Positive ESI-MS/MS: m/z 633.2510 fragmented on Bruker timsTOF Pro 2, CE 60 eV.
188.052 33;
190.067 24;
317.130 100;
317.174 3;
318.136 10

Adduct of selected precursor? [2M+H]+. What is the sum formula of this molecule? C17H17FN2O3. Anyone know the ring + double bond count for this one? 10. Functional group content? carboxylic acid; amide; benzene ring; pyridine; piperidine; aryl fluoride. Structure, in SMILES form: Cc1nc2cc(F)ccc2cc1C(=O)N1CCCC(C(=O)O)C1. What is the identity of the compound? 1-(7-fluoro-2-methylquinoline-3-carbonyl)piperidine-3-carboxylic acid.
